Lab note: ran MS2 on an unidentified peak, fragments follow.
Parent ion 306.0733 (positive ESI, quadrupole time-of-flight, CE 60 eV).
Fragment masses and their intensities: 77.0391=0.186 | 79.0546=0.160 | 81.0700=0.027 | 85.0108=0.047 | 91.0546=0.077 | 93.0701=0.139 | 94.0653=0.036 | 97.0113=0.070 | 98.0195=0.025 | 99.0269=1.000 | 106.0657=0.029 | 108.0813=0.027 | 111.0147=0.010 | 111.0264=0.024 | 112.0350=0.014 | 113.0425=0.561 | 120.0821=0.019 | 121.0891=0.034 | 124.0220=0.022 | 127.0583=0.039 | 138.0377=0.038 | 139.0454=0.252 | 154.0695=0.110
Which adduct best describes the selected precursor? [M+H]+. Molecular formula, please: C14H15N3OS2. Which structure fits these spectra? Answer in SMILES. CC(C)(C)c1csc(Cn2cnc3sccc3c2=O)n1.
